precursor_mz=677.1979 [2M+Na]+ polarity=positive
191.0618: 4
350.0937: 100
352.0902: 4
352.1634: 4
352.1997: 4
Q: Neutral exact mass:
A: 327.1041
Q: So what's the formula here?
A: C17H17N3O2S
Q: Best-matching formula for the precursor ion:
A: C34H34N6NaO4S2+
Q: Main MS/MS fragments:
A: 191.0618 C8H12N2NaS+
Q: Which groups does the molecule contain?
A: amide, benzene ring, thiazole
Q: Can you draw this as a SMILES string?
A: O=C(Cc1noc2ccccc12)NC1(c2nccs2)CCCC1
Q: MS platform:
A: Bruker timsTOF Pro 2
Q: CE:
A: 20/40/60 eV combined
Q: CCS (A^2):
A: 253.7
